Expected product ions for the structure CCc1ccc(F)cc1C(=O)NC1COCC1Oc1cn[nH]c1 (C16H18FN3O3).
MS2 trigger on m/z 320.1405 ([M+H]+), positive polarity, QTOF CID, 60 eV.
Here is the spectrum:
strong (>30%): 103.0549 133.0459 77.0395 109.0455
medium (5-30%): 151.0566 123.0613 97.0455 102.0466
Collision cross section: 171.3
